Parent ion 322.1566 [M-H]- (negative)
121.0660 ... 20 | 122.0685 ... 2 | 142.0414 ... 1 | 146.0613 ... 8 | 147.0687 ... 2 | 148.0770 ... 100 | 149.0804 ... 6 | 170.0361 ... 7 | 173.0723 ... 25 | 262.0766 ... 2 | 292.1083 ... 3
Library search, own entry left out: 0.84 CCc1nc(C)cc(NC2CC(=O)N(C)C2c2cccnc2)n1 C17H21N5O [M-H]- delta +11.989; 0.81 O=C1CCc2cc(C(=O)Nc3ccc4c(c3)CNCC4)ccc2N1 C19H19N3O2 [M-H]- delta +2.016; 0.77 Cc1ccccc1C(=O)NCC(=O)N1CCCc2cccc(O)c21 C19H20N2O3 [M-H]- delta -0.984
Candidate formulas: C19H21N3O2 (+1.5 ppm), C11H22F5N3O2 (+2.0 ppm), C14H22ClN7 (+4.2 ppm), C14H27FNO4P (-7.1 ppm); 28 CHNOPSFCl formulas within 10 ppm
What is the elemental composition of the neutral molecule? C19H21N3O2
Deduce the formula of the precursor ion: C19H20N3O2-
Which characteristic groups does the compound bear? methoxy; benzene ring; pyrimidine
Any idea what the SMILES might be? COc1c(C)cc(CN(C)c2nc3ccccc3c(=O)[nH]2)cc1C
Instrument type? Bruker timsTOF Pro 2
CE: 60 eV
CCS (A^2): 187.3
